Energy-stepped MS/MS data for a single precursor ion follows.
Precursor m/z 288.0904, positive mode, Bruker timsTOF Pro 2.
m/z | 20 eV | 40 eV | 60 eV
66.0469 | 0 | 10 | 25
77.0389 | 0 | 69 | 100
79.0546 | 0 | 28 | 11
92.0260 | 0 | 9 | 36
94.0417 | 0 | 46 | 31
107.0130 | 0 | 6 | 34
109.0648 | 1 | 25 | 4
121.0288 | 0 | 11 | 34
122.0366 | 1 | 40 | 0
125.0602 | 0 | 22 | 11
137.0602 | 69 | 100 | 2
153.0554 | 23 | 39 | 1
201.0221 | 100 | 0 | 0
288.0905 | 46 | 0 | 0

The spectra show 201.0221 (C8H9O4S+) as the strongest signal at low energy, with 77.0389 (C6H5+) taking its place at high energy.
Which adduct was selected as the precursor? [M+H]+. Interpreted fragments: 201.0221 C8H9O4S+; 137.0602 C8H9O2+; 125.0602 C7H9O2+; 122.0366 C7H6O2+; 121.0288 C7H5O2+; 109.0648 C7H9O+; 94.0417 C6H6O+; 92.0260 C6H4O+. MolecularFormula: C12H17NO5S. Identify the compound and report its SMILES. COc1ccc(S(=O)(=O)N2CC(CO)C2)cc1OC.
